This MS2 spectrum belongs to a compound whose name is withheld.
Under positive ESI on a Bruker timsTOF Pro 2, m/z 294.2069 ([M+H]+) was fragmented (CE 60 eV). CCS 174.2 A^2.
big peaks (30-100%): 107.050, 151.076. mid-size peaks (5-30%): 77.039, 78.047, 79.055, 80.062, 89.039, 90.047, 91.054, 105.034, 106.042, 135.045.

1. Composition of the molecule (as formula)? C17H27NO3
2. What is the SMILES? COc1ccc(CNCC2CCOC2C(C)C)cc1OC
3. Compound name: [(3,4-dimethoxyphenyl)methyl]({[(2R,3R)-2-(propan-2-yl)oxolan-3-yl]methyl})amine
